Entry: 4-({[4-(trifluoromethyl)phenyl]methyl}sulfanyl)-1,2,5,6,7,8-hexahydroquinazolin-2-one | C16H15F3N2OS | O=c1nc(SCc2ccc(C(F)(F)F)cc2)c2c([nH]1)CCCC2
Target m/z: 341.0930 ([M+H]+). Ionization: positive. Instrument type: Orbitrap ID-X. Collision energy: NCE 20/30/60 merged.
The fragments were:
341.0923 619
321.0863 217
181.0430 26
159.0415 999
109.0447 156
